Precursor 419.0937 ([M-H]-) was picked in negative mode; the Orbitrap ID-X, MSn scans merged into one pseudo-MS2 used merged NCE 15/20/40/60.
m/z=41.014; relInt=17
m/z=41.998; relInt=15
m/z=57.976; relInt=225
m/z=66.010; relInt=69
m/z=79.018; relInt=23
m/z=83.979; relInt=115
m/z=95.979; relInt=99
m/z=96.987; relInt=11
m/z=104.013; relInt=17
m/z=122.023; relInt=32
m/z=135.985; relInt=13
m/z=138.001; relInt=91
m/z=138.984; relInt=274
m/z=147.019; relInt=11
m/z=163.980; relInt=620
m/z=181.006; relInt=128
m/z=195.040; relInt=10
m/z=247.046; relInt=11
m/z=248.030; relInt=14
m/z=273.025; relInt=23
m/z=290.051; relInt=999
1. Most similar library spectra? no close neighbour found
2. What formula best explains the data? C17H17FN6O4S
3. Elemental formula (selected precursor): C17H16FN6O4S-
4. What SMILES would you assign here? O=C(O)C(CSc1nc2c(=O)[nH]c(N)nc2n1Cc1ccc(F)cc1)NC(C)=O
